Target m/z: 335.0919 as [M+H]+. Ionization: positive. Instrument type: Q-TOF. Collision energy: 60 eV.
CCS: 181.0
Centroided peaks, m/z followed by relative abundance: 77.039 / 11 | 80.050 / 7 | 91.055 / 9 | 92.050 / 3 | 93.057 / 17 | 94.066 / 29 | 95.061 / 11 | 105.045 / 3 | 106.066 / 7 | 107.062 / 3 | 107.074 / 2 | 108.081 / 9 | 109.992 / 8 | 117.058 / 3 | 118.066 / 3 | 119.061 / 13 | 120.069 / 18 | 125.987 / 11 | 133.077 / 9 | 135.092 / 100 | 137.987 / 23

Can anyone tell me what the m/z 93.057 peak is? C6H7N+. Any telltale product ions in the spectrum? 77.039 = phenyl. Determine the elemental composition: C15H15ClN4O3. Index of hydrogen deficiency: 10. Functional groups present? amide; nitro; benzene ring; pyrazole; aryl chloride. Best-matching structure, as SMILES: Cn1ncc2c1CCCC2NC(=O)c1ccc([N+](=O)[O-])cc1Cl.
